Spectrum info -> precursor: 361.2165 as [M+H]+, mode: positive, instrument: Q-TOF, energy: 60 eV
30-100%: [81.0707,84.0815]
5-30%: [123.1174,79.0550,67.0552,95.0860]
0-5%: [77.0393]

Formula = C17H32N2O4S
Groups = amide, alcohol, sulfonamide, piperidine
Smiles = CN(C)S(=O)(=O)C1CCCN(C(=O)C(C)(C)C2CCC(O)CC2)C1
